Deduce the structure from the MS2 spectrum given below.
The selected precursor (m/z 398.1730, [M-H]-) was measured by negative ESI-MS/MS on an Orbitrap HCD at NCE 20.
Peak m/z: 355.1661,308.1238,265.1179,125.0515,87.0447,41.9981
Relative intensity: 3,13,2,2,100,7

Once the [M-H]- adduct is accounted for, M = 398.1730 + 1.0073 = 399.1803 Da.
formula_candidates=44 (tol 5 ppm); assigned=C18H26FN3O6; error=-0.7 ppm; rdbe=7
Assigned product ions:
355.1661 C17H24FN2O5-, loss of CHNO
308.1238 C14H18N3O5-, loss of C4H7FO
87.0447 C4H7O2-, loss of C14H18FN3O4
41.9981 CNO-, loss of C17H25FN2O5; cyanate
Pretty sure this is Mericitabine, C18H26FN3O6, SMILES C(=O)(OCC1OC(n2ccc(N)nc2=O)C(C)(F)C1OC(=O)C(C)C)C(C)C.
